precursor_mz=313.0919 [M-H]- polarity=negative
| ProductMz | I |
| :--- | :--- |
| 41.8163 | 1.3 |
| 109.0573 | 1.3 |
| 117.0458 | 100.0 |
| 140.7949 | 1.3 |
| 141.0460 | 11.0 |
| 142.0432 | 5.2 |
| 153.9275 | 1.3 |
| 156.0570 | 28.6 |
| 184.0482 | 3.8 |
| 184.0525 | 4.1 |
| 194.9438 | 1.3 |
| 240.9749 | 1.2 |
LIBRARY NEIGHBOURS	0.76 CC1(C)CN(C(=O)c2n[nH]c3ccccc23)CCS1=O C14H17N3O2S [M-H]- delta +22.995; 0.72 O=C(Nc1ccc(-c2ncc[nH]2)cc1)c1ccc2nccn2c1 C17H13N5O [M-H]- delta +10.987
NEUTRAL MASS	314.0991
FORMULA	C13H13F3N4O2
FRAGMENTS	156.0570 C9H6N3-, 117.0458 C7H5N2-
SMILES	O=C(CC(F)(F)F)NCCNC(=O)c1[nH]nc2ccccc12
INSTRUMENT	Bruker timsTOF Pro 2
COLLISION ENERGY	60 eV
CCS	177.5
